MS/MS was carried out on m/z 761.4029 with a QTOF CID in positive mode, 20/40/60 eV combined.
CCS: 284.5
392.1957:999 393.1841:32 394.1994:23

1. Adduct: [2M+Na]+
2. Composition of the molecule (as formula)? C21H27N3O3
3. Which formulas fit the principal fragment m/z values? 392.1957 C21H27N3NaO3+
